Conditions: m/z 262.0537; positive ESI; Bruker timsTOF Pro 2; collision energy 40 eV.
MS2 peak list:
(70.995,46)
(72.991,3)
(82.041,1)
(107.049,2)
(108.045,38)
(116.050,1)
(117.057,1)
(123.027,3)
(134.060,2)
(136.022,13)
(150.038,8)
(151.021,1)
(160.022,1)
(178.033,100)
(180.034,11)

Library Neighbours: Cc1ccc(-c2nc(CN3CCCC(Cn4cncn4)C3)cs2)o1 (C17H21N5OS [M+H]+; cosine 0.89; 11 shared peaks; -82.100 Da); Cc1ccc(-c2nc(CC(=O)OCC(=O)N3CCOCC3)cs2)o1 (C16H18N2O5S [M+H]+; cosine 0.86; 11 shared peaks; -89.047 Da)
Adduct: [M+H]+
Formula: C13H11NO3S
Precursor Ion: C13H12NO3S+
Fragments: 178.033 C9H8NOS+; 150.038 C8H8NS+; 136.022 C7H6NS+
Smiles: C#CCOC(=O)Cc1csc(-c2ccc(C)o2)n1
